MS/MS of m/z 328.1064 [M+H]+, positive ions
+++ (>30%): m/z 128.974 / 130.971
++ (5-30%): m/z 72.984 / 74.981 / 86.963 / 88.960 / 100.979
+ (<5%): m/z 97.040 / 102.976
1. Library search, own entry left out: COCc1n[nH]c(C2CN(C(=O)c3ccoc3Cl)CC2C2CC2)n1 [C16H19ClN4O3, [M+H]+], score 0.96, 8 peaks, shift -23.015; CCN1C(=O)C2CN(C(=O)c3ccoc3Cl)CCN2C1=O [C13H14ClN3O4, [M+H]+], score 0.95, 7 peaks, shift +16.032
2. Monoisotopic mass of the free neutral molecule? 327.0986
3. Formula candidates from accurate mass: C14H18ClN3O4 (+1.7 ppm), C15H14ClN7 (-2.4 ppm), C11H15FN7O2P (-5.4 ppm), C13H21ClF2NO2P (+7.6 ppm), C15H21NO3S2 (+8.7 ppm); 59 CHNOPSFCl formulas within 10 ppm
4. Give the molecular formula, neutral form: C14H18ClN3O4
5. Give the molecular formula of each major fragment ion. 128.974 C5H2ClO2+, 100.979 C4H2ClO+, 72.984 C3H2Cl+
6. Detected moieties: amide; methoxy; urea; piperidine; furan; aryl chloride
7. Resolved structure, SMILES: COCCN1C(=O)NC2CN(C(=O)c3ccoc3Cl)CCC21
8. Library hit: (3aR,7aS)-5-(2-chlorofuran-3-carbonyl)-1-(2-methoxyethyl)-octahydro-1H-imidazo[4,5-c]pyridin-2-one
9. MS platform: Bruker timsTOF Pro 2
10. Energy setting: 60 eV
11. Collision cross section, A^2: 163.9
